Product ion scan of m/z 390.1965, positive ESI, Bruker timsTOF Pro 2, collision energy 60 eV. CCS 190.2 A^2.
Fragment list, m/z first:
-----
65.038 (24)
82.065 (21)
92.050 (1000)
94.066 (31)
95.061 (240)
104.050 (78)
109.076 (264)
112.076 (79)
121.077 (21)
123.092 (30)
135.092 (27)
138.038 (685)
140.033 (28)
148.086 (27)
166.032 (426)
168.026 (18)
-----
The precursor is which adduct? [M+H]+. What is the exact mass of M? 389.1885. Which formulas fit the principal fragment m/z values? 166.032 C8H8NOS+; 138.038 C7H8NS+; 109.076 C6H9N2+; 95.061 C5H7N2+; 92.050 C6H6N+. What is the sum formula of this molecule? C19H27N5O2S. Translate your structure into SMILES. c1c(C2C(CN(C)C(=O)c3ncccc3CSC)OCCN2C)cnn1C.
